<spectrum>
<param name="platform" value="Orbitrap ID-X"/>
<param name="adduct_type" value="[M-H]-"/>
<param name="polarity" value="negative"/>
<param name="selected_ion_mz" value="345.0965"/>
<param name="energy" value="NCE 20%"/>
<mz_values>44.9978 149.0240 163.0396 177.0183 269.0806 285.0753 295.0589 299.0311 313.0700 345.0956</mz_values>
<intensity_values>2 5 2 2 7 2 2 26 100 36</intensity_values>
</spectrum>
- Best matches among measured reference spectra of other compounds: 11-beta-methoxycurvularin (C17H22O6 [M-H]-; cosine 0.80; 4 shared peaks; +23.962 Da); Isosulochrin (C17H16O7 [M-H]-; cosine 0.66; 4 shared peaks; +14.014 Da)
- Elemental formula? C18H18O7
- Neutral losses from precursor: CH4O (methanol) to 313.0700
- What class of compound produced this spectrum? Ethers
- 2D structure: COCc1c(O)cc(C)cc1Oc1c(C)c2c(c(O)c1O)C(=O)OC2
- Substance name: 6,7-dihydroxy-5-[3-hydroxy-2-(methoxymethyl)-5-methylphenoxy]-4-methyl-3H-2-benzofuran-1-one
